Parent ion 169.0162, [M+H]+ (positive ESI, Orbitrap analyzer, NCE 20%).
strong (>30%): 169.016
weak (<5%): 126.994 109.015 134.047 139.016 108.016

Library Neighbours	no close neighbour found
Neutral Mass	168.0090
Formula	C7H5ClN2O
Rdbe	6
Class	Organoheterocyclic compounds > Benzoxazoles
Smiles	c1(N)nc2cc(Cl)ccc2o1
Name	Zoxazolamine
